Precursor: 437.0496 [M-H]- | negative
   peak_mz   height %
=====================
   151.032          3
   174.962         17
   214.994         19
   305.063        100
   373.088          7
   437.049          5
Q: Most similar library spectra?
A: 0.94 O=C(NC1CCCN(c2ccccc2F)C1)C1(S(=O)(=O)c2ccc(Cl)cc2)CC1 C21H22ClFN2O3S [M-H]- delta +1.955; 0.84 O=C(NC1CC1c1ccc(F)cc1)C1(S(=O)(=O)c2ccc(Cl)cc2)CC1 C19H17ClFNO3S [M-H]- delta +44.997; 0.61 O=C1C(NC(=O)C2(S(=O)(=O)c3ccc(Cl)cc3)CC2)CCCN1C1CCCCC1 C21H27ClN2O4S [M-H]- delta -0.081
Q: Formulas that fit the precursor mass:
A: C20H20Cl2N2O3S (-0.7 ppm), C23H15FO6S (-1.1 ppm), C18H18N2O7S2 (+3.0 ppm), C14H22F3O6PS2 (+4.9 ppm); 369 CHNOPSFCl formulas within 10 ppm
Q: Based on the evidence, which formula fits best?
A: C20H20Cl2N2O3S
Q: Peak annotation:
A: 214.994 C9H8ClO2S-, 174.962 C6H4ClO2S-
Q: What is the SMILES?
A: O=C(NC1CCN(c2ccc(Cl)cc2)C1)C1(S(=O)(=O)c2ccc(Cl)cc2)CC1
Q: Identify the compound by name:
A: 1-(4-chlorobenzenesulfonyl)-N-[1-(4-chlorophenyl)pyrrolidin-3-yl]cyclopropane-1-carboxamide
Q: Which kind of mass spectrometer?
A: Bruker timsTOF Pro 2
Q: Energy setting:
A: 20 eV
Q: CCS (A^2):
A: 196.5
